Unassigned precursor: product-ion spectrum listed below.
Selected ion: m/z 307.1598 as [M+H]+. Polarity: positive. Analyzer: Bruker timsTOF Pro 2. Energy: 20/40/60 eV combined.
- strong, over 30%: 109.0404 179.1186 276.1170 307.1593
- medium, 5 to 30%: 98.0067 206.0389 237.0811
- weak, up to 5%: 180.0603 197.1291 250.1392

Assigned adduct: [M+H]+. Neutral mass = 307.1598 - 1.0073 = 306.1525 Da.
Elemental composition C15H22N4OS (+3.6 ppm, RDBE 7), picked from 27 formulas within 10 ppm.
How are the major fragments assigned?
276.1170 C14H18N3OS+, loss of methylamine (CH5N)
237.0811 C10H13N4OS+, loss of C5H10
206.0389 C9H8N3OS+, loss of C6H15N
179.1186 C10H15N2O+, loss of C5H8N2S
109.0404 C5H5N2O+, loss of C10H18N2S
98.0067 C4H4NS+, loss of C11H19N3O
Compound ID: N,5-dimethyl-1-(pentan-3-yl)-N-[(1,3-thiazol-4-yl)methyl]-1H-pyrazole-3-carboxamide; molecular formula C15H22N4OS; SMILES n1c(C(=O)N(C)Cc2cscn2)cc(C)n1C(CC)CC
Similar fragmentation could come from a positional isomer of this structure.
